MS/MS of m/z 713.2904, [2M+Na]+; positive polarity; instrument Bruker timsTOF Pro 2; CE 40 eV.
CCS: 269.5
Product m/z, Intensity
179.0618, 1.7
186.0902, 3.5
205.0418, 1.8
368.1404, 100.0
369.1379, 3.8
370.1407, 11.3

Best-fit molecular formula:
C18H23N3O2S
Canonical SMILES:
COc1cccc2c1CCC2NC(=O)NC(C)c1ncc(CC)s1
What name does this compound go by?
3-[1-(5-ethyl-1,3-thiazol-2-yl)ethyl]-1-(4-methoxy-2,3-dihydro-1H-inden-1-yl)urea
